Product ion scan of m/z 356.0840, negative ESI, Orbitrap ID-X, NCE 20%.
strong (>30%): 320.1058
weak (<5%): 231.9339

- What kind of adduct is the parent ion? [M+Cl]-
- From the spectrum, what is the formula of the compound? C15H19N3O3S
- Report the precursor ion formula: C15H19ClN3O3S-
- Predicted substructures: aniline nitrogen, sulfonamide, benzene ring
- 2D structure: c1cc(OCC)nnc1-c1cccc(NS(=O)(=O)CCC)c1
